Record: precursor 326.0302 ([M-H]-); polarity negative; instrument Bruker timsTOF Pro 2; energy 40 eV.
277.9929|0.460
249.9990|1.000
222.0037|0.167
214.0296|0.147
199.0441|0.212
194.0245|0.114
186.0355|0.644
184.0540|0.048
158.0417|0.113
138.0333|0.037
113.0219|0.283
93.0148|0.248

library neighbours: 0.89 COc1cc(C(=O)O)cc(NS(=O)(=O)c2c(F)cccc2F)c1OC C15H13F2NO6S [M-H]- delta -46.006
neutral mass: 327.0377
candidate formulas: C14H11F2NO4S (-0.6 ppm), C12H6ClN9O (-2.8 ppm), C14H9ClF3N3O (-3.5 ppm), C16H13Cl2F2N (-5.6 ppm); 84 CHNOPSFCl formulas within 10 ppm
formula: C14H11F2NO4S
groups: aniline nitrogen, sulfonamide, benzene ring, aryl fluoride
smiles: O=S(=O)(Nc1ccc2c(c1)OCCO2)c1c(F)cccc1F
